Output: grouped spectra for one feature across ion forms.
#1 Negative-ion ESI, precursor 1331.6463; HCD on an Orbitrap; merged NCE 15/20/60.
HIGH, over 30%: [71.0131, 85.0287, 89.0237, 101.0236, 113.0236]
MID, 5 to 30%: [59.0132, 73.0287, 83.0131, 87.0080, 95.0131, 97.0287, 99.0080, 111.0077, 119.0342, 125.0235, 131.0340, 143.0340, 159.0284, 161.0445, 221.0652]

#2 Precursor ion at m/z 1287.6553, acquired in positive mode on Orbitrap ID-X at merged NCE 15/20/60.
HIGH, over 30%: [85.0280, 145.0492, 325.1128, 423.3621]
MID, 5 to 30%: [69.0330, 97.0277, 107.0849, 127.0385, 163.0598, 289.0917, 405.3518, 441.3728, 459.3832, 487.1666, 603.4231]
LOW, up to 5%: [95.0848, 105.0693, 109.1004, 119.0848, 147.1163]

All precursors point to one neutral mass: 1286.6481 from 1331.6463 as [M+HCOO]-; 1286.6480 from 1287.6553 as [M+H]+.
Proposed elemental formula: C60H102O29
Top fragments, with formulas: from the [M+H]+ precursor, 487.1666 C18H31O15+; 325.1128 C12H21O10+; 163.0598 C6H11O5+; 145.0492 C6H9O4+; 85.0280 C4H5O2+
Proposed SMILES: CC(CCC(OC1OC(COC2OC(CO)C(O)C(O)C2O)C(O)C(O)C1OC1OC(CO)C(O)C(O)C1O)C(C)(C)O)C1CCC2(C)C3CC=C4C(CCC(OC5OC(CO)C(OC6OC(CO)C(O)C(O)C6O)C(O)C5O)C4(C)C)C3(C)C(O)CC12C
Title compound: Isomogroside V
